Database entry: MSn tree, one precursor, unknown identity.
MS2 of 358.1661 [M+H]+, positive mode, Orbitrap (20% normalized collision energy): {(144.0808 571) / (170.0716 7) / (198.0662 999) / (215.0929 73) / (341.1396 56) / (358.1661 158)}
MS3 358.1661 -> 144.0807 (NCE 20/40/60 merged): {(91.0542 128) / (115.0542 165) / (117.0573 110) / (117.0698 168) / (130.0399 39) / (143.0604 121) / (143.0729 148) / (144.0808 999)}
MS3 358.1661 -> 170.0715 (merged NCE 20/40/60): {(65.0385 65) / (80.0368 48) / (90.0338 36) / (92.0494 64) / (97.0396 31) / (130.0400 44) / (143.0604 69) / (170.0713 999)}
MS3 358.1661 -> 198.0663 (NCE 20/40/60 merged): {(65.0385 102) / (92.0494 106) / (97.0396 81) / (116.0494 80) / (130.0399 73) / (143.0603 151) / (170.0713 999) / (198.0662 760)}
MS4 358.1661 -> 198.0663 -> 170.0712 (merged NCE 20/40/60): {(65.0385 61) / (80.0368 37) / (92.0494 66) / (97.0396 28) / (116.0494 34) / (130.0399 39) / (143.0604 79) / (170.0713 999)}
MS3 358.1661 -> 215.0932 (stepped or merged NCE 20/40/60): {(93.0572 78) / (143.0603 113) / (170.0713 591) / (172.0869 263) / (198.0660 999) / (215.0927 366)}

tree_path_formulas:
C21H20N5O+ -(C11H10N4O)-> C10H10N+
C21H20N5O+ -(C11H12N2O)-> C10H8N3+
C21H20N5O+ -(C10H12N2)-> C11H8N3O+ -(CO)-> C10H8N3+
C21H20N5O+ -(C10H9N)-> C11H11N4O+
formula: C21H19N5O
smiles: O=C(NCCc1c[nH]c2ccccc12)c1cccc(Nc2ncccn2)c1
